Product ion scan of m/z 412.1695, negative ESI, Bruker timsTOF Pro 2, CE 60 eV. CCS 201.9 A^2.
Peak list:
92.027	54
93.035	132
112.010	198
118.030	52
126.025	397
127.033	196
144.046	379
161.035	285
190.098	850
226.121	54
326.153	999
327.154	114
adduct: [M-H]-
neutral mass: 413.1773
precursor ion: C22H26N3O3S-
fragments: 144.046 C9H6NO-; 126.025 C5H6N2S-; 118.030 C7H4NO-; 112.010 C4H4N2S-; 93.035 C6H5O-
formula: C22H27N3O3S
rdbe: 11
groups: amide; methoxy; benzene ring; pyrrolidine; thiazole
smiles: COc1ccccc1C(=O)N1C(C(=O)Nc2nc(C)c(C)s2)CC2CCCCC21
